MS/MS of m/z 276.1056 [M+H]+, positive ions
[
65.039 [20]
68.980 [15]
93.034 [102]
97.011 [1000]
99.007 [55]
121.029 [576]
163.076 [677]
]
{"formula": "C15H17NO2S", "fragments": "163.076 C10H11O2+; 121.029 C7H5O2+; 97.011 C5H5S+; 93.034 C6H5O+", "smiles": "CC(C)Oc1ccc(C(=O)NCc2cccs2)cc1", "instrument": "Bruker timsTOF Pro 2", "collision_energy": "stepped 20/40/60 eV", "ccs": "169.0"}
